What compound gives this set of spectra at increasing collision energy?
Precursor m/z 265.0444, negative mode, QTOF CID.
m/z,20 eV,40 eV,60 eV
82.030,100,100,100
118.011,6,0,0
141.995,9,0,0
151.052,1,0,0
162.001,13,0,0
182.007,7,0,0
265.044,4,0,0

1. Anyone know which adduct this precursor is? [M-H]-
2. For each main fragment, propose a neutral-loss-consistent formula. 162.001 C5H2F2NO3-, 82.030 C4H4NO-
3. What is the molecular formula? C9H9F3N2O4
4. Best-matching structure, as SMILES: Cc1cc(C(=O)NC(CC(=O)O)C(F)(F)F)no1
